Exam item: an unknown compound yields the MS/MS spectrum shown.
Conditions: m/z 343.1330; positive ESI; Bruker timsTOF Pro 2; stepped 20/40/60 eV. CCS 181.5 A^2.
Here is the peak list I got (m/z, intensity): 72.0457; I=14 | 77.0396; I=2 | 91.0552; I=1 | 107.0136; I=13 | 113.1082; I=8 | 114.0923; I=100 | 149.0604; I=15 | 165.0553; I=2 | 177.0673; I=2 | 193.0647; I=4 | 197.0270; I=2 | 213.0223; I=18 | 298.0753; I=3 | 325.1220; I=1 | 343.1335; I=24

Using [M+H]+, the arithmetic 343.1330 - 1.0073 gives 342.1257 Da for M.
Elemental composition C15H22N2O5S (+2.3 ppm, RDBE 6), picked from 74 formulas within 10 ppm.
What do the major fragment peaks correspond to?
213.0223 C9H9O4S+, loss of C6H14N2O
149.0604 C9H9O2+, loss of C6H14N2O3S
114.0923 C6H12NO+, loss of C9H11NO4S
113.1082 C6H13N2+, loss of C9H10O5S
107.0136 C6H3O2+, loss of C9H20N2O3S
72.0457 C3H6NO+, loss of C12H17NO4S
Proposed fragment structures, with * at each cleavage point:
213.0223 *S(=O)(=O)c1ccc2c(c1)OCCCO2
149.0604 *c1ccc2c(c1)OCCCO2
114.0923 *CCCC(=O)N(C)C
72.0457 *C(=O)N(C)C
Answer: C15H22N2O5S, CN(C)C(=O)CCCNS(=O)(=O)c1ccc2c(c1)OCCCO2
